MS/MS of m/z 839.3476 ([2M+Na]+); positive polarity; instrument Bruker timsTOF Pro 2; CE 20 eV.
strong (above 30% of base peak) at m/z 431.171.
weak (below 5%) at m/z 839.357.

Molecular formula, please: C22H24N4O4
